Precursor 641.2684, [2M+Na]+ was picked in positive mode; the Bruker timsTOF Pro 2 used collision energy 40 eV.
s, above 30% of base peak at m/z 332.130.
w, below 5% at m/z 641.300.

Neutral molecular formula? C16H23NO3S
Report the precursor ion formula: C32H46N2NaO6S2+
Equivalents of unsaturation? 6
